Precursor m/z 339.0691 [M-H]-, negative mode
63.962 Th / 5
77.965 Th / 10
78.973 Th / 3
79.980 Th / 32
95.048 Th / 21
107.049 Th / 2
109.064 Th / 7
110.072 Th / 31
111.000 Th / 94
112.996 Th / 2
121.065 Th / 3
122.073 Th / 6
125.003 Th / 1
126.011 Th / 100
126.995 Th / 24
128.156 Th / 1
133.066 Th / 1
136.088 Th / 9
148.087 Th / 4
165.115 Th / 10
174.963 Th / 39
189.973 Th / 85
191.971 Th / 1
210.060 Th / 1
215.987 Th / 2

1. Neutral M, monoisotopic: 340.0761
2. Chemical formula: C14H17ClN4O2S
3. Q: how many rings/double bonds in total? 8
4. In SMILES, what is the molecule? CCc1nc2n(n1)CC(NS(=O)(=O)c1ccc(Cl)cc1)CC2
5. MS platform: Bruker timsTOF Pro 2
6. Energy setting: 60 eV
7. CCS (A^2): 180.6
